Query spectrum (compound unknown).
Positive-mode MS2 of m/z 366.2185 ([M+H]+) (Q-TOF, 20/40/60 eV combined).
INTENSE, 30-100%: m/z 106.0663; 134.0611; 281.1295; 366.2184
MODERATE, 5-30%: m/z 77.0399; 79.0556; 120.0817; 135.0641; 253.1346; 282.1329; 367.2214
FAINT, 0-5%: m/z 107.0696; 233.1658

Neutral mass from [M+H]+: 366.2185 - 1.0073 = 365.2112 Da.
Formula: C22H27N3O2, +2.5 ppm, RDBE 11 (one of 34 candidates at 10 ppm).
Fragment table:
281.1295 C17H17N2O2+, loss of piperidine (C5H11N)
253.1346 C16H17N2O+, loss of C6H11NO
134.0611 C8H8NO+, loss of C14H20N2O
120.0817 C8H10N+, loss of C14H18N2O2
106.0663 C7H8N+, loss of C15H20N2O2
79.0556 C6H7+, loss of C16H21N3O2
77.0399 C6H5+, loss of C16H23N3O2; phenyl
Substructure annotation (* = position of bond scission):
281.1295 *C(=O)CN(C(=O)c1ccc(C)nc1C)c1ccc(C)cc1
253.1346 *CN(C(=O)c1ccc(C)nc1C)c1ccc(C)cc1
134.0611 *C(=O)c1ccc(C)nc1C
120.0817 *CN(*)c1ccc(C)cc1
The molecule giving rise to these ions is Cc1ccc(N(CC(=O)N2CCCCC2)C(=O)c2ccc(C)nc2C)cc1 (C22H27N3O2).
